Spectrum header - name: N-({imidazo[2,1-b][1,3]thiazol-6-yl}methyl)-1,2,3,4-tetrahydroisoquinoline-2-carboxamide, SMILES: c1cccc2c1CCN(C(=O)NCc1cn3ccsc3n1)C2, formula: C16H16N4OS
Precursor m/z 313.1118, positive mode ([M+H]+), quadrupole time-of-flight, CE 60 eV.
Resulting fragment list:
>30%: 137.0175 [C6H5N2S+], 111.0020 | 5-30%: 142.0659 [C10H8N+], 115.0550 [C9H7+] | <5%: 117.0706 [C9H9+], 91.0548 [C7H7+], 140.0502 [C10H6N+], 116.0499 [C8H6N+], 110.0064, 105.0705 [C8H9+], 134.0970 [C9H12N+]
CCS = 176.4
